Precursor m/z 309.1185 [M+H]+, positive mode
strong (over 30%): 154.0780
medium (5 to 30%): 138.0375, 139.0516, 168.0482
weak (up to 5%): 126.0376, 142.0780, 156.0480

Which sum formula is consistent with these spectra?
C14H17FN4OS
Key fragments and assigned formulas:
168.0482 C8H10NOS+; 156.0480 C7H10NOS+; 154.0780 C7H9FN3+; 138.0375 C7H8NS+; 126.0376 C6H8NS+
Deduced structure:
CCc1ncnc(NCCc2nc3c(s2)COCC3)c1F
Instrument:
Bruker timsTOF Pro 2
CE:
40 eV
Collision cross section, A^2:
174.8
